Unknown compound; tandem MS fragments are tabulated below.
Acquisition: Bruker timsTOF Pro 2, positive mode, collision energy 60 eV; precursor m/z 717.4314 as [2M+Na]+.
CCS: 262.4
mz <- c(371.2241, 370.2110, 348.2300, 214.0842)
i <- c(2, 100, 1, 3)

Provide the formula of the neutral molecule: C19H29N3O3. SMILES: Cc1cc(CCNC(=O)N2CCC(N3CCOCC3)C2)cc(C)c1O.
